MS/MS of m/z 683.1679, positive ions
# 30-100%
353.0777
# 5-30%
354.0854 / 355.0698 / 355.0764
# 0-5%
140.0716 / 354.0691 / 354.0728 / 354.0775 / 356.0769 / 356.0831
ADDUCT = [2M+Na]+
FORMULA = C16H15ClN4O2
FRAGMENTS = 353.0777 C16H15ClN4NaO2+
SMILES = Cc1ccc(CNC(=O)c2ccoc2C)c(-n2cc(Cl)cn2)n1
INSTRUMENT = Bruker timsTOF Pro 2
COLLISION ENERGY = 20/40/60 eV combined
CCS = 247.2
